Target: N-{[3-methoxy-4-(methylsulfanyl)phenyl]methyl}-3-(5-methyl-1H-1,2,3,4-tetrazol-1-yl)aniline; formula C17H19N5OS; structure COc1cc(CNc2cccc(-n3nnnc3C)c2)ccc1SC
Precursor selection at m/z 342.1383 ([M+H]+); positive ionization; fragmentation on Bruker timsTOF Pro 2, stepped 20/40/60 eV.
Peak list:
TALL (30-100%) at m/z 167.0534 [C9H11OS+].
MEDIUM (5-30%) at m/z 91.0546 [C7H7+] / 107.0496 [C7H7O+] / 151.0221 [C8H7OS+] / 152.0297 / 160.0877 / 169.0501 [C9H5N4+] / 342.1384 [C17H20N5OS+].
SHORT (0-5%) at m/z 119.0510 / 123.0269 [C7H7S+] / 124.0343 [C7H8S+] / 132.0689 / 135.0270 [C8H7S+] / 299.1217.
